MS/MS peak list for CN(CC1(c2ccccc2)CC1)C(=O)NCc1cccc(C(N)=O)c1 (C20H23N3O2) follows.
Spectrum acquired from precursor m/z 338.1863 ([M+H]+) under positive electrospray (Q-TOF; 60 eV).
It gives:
| mass/charge | rel. int. | Ion |
| :--- | :--- | :--- |
| 77.039 | 114 | C6H5+ |
| 79.054 | 106 | C6H7+ |
| 89.039 | 240 | C7H5+ |
| 91.055 | 1000 | C7H7+ |
| 104.062 | 118 | C8H8+ |
| 106.065 | 199 | C7H8N+ |
| 116.062 | 148 | C9H8+ |
| 118.065 | 104 | C8H8N+ |
| 129.070 | 115 | C10H9+ |
| 130.066 | 100 | C9H8N+ |
| 131.073 | 136 | C9H9N+ |
| 131.086 | 139 | C10H11+ |
| 132.081 | 545 | C9H10N+ |
| 133.089 | 742 | C9H11N+ |
| 134.060 | 164 | C8H8NO+ |
